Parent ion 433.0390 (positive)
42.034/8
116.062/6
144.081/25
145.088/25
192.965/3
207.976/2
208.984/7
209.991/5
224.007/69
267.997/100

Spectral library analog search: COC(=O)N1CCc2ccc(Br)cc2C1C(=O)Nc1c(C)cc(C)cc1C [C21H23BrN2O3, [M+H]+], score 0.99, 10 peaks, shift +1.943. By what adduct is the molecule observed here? [M+H]+. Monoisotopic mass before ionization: 432.0321. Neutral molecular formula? C19H17BrN2O5. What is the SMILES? O=C(OC)N1CCc2ccc(Br)cc2C1C(=O)Nc1ccc2c(c1)OCO2. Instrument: Orbitrap ID-X. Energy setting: 60% (normalized).
